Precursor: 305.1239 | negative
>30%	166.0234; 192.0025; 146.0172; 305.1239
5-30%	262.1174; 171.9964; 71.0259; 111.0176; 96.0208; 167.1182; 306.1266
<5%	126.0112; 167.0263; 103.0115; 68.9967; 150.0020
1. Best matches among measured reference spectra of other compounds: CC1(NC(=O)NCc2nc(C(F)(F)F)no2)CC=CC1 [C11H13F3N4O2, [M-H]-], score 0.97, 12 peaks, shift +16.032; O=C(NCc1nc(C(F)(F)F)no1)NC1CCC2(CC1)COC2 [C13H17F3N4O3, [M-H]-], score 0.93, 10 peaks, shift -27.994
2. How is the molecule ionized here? [M-H]-
3. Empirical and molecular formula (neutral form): C12H17F3N4O2
4. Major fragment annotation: 192.0025 C5HF3N3O2-, 171.9964 C5F2N3O2-, 166.0234 C4H3F3N3O-, 146.0172 C4H2F2N3O-, 71.0259 C2H3N2O-
5. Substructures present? urea, trifluoromethyl
6. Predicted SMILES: CCCC1(CNC(=O)NCc2nc(C(F)(F)F)no2)CC1
7. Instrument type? Bruker timsTOF Pro 2
8. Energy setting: stepped 20/40/60 eV
9. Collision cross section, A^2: 166.5
